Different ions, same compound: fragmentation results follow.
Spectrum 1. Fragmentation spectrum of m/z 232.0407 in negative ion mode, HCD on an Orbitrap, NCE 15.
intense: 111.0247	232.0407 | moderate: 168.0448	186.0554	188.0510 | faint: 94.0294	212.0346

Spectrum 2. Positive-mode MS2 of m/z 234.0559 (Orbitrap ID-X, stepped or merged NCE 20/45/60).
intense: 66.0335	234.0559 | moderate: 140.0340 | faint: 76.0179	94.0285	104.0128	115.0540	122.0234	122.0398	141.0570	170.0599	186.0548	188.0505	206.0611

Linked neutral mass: 233.0480 from 232.0407 as [M-H]-, 233.0486 from 234.0559 as [M+H]+
From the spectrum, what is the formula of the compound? C12H8FNO3
Determine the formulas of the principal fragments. from the [M+H]+ precursor, 186.0548 C11H8NO2+; 141.0570 C10H7N+; 140.0340 C6H6NO3+; 122.0234 C6H4NO2+; 66.0335 C4H4N+
Structure, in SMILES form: c1(C(=O)O)ccnc(Oc2ccccc2F)c1
